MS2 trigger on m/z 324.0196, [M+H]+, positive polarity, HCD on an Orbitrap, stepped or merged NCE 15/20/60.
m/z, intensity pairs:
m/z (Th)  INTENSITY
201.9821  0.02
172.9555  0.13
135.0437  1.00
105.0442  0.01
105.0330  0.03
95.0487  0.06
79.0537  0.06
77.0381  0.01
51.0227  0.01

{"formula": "C15H11Cl2NO3", "smiles": "O=C(NCc1ccc2c(c1)OCO2)c1c(Cl)cccc1Cl", "name": "Alda-1"}
